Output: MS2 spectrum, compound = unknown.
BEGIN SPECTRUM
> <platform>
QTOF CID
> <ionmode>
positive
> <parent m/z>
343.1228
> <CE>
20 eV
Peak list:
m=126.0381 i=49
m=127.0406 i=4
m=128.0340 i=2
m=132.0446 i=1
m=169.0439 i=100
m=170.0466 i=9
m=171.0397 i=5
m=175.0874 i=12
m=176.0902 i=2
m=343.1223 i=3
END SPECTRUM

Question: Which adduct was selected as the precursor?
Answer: [M+H]+
Question: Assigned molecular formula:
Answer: C17H18N4O2S
Question: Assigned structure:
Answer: Cc1csc(C(C)NC(=O)N2CC(Oc3ccc(C#N)cc3)C2)n1
